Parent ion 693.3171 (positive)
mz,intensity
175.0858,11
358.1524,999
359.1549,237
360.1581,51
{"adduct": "[2M+Na]+", "formula": "C20H21N3O2", "fragments": "358.1524 C20H21N3NaO2+", "groups": "amide, benzene ring, imidazole", "name": "N-(2,3-dihydro-1H-inden-5-yl)-2-(3-ethyl-2-oxo-2,3-dihydro-1H-1,3-benzodiazol-1-yl)acetamide", "smiles": "CCn1c(=O)n(CC(=O)Nc2ccc3c(c2)CCC3)c2ccccc21", "instrument": "Bruker timsTOF Pro 2", "collision_energy": "60 eV", "ccs": "259.9"}
